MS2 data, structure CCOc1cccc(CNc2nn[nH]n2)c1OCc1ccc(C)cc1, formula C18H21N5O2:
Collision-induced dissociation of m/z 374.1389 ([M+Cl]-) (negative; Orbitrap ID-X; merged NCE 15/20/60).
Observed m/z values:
high [> 30 %]:
338.1624 [C18H20N5O2-]
mid [5–30 %]:
121.0288; 234.0992 [C10H12N5O2-]; 84.0309 [CH2N5-]
low [≤ 5 %]:
42.0093
